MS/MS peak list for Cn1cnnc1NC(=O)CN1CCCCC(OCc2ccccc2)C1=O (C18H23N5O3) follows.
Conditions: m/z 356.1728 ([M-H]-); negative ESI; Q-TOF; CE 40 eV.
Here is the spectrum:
83.0355,8 [C2H3N4-]
97.0511,100 [C3H5N4-]
138.0547,20 [C7H8NO2-]
192.1259,26 [C9H14N5-]
220.1206,30 [C10H14N5O-]
236.1151,39 [C10H14N5O2-]
300.1360,16
356.1715,22 [C18H22N5O3-]
